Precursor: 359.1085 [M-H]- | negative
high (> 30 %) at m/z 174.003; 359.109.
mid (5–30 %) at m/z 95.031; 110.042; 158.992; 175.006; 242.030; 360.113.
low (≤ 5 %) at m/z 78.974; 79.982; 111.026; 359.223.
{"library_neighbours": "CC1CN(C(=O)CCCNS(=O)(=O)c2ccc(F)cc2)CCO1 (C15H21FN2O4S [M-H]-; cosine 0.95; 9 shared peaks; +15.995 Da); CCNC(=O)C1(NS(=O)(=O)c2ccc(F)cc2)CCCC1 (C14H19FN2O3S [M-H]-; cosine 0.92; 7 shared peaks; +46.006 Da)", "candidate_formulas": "C15H21FN2O5S (+0.7 ppm), C13H23F2O7P (+2.3 ppm), C9H25N6O3PS2 (-2.6 ppm); 107 CHNOPSFCl formulas within 10 ppm", "formula": "C15H21FN2O5S", "fragments": "242.030 C10H9FNO3S-; 174.003 C6H5FNO2S-; 158.992 C6H4FO2S-; 95.031 C6H4F-; 79.982 H2NO2S-", "smiles": "O=C(CCCNS(=O)(=O)c1ccc(F)cc1)NC1(CO)CCOC1", "instrument": "Bruker timsTOF Pro 2", "collision_energy": "stepped 20/40/60 eV", "ccs": "177.8"}
